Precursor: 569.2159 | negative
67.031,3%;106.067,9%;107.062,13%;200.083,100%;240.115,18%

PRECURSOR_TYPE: [2M-H]-
What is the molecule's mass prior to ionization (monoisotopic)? 285.1113
Formula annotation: C15H15N3O3
Which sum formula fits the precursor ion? C30H29N6O6-
Annotated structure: O=C(O)Cc1cccc(NC(=O)c2cnn(C3CC3)c2)c1
Which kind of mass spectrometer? Bruker timsTOF Pro 2
Energy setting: 60 eV
Collision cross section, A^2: 229.6
